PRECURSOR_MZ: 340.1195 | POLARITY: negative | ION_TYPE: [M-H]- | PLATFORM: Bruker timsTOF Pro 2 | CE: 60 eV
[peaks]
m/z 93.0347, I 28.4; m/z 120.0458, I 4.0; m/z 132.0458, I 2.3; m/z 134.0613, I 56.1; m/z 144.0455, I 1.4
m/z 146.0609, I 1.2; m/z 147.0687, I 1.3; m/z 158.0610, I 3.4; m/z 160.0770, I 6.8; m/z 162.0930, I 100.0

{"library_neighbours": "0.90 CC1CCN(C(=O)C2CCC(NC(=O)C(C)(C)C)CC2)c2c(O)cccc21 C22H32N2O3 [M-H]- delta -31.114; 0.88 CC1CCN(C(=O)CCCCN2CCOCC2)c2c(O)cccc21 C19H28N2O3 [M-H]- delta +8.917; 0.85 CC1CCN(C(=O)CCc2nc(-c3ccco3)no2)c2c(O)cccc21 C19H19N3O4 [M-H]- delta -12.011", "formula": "C19H19NO5", "smiles": "CC1CCN(C(=O)c2ccc(OCC(=O)O)cc2)c2c(O)cccc21"}
